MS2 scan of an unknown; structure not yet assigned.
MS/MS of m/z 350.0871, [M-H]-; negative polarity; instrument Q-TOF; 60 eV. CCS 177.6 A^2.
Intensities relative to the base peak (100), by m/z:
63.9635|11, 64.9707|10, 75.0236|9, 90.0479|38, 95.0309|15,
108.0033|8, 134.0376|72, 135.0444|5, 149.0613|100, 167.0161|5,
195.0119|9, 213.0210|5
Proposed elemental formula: C17H18FNO4S
Does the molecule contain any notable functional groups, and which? ester, methoxy, sulfonamide, benzene ring, aryl fluoride
SMILES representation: COC(=O)c1ccc(C)c(S(=O)(=O)NC(C)c2cccc(F)c2)c1
Name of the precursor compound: methyl 3-{[1-(3-fluorophenyl)ethyl]sulfamoyl}-4-methylbenzoate
